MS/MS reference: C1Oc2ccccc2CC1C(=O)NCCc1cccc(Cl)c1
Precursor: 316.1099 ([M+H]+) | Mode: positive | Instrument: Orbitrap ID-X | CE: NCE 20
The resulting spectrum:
105.0697 2
133.0647 58
139.0308 14
156.0572 100
161.0595 3
179.0702 9
316.1097 31
